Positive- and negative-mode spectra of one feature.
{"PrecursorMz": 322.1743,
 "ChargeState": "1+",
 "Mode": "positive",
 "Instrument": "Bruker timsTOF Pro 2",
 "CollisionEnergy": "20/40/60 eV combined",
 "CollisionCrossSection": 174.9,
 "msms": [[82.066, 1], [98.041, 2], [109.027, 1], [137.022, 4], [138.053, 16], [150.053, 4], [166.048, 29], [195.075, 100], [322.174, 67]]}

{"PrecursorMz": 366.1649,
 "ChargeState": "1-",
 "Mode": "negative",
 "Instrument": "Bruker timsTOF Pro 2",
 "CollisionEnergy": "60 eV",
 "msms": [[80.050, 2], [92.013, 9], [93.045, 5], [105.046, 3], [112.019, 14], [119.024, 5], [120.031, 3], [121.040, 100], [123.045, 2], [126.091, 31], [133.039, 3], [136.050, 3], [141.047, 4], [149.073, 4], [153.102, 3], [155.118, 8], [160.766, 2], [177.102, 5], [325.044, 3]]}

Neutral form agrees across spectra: 321.1670 from 322.1743 as [M+H]+; 321.1667 from 366.1649 as [M+HCOO]-.
What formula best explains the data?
C14H22F3N3O2
Peak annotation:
from the [M+H]+ precursor, 195.075 C7H10F3N2O+; 166.048 C6H7F3NO+; 150.053 C6H7F3N+; 138.053 C5H7F3N+; 137.022 C5H4F3O+
Q: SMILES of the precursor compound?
NC(=O)C1CN(CCC(=O)NC2CCCC2)CC1C(F)(F)F
